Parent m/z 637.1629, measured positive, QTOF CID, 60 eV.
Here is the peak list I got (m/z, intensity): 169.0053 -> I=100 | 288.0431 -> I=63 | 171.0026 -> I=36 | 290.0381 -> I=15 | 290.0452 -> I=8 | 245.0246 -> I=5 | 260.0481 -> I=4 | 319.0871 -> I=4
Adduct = [2M+H]+
Neutral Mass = 318.0771
Formula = C16H15ClN2O3
Rdbe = 10
Smiles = CNC(=O)c1cccc(NC(=O)c2cc(Cl)ccc2OC)c1
